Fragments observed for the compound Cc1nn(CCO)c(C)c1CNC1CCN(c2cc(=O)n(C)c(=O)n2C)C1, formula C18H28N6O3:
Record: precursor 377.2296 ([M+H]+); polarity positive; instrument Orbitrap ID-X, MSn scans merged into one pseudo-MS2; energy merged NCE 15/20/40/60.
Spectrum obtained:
idx	M/Z	rel_int	label
1	153.102	100	C8H13N2O+
2	109.076	65	C6H9N2+
3	68.049	25	C4H6N+
4	42.034	15	C2H4N+
5	45.034	8	C2H5O+
6	53.026	2	C3H3N+
